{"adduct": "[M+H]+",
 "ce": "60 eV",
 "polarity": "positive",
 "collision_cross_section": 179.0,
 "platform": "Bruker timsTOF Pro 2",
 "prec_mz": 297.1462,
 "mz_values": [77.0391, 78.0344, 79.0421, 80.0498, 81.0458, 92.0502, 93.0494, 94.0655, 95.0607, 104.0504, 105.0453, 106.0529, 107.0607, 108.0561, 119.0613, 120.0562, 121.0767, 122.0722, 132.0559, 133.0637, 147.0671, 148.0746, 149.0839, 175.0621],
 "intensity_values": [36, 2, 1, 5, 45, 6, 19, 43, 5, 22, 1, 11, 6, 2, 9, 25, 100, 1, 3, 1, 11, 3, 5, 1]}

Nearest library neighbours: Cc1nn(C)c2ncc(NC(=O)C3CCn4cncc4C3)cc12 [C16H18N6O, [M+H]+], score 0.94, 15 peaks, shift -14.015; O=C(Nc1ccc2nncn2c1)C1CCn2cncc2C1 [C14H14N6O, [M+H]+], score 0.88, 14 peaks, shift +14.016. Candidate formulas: C15H16N6O (+1.2 ppm), C12H22F2N2O2S (+6.5 ppm), C19H20O3 (-7.8 ppm); 29 CHNOPSFCl formulas within 10 ppm. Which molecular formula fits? C15H16N6O. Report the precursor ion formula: C15H17N6O+. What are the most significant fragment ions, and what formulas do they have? 121.0767 C7H9N2+; 120.0562 C6H6N3+; 104.0504 C7H6N+; 94.0655 C6H8N+; 81.0458 C4H5N2+. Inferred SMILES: Cc1[nH]nc2ncc(NC(=O)C3CCn4cncc4C3)cc12.
